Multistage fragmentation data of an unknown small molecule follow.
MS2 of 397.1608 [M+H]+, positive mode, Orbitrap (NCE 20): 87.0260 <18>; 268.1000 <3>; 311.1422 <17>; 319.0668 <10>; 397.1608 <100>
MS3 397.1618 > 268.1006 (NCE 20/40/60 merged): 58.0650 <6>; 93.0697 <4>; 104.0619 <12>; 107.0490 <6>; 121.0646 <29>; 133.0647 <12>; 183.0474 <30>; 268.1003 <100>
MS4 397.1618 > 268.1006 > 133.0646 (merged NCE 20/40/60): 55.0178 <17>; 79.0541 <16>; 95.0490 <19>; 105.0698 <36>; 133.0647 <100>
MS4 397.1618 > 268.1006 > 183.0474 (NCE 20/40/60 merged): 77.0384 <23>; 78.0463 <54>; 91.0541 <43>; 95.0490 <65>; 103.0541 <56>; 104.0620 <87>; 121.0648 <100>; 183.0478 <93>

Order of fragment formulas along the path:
C19H29N2O3S2+ -(C6H11NS)-> C13H18NO3S+ -(C4H9NO2S)-> C9H9O+
C19H29N2O3S2+ -(C6H11NS)-> C13H18NO3S+ -(C4H7NO)-> C9H11O2S+
Question: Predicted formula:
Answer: C19H28N2O3S2
Question: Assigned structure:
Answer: C1CCN(C(=O)CCc2ccc(S(C)(=O)=O)cc2)CCN1C1CCSC1
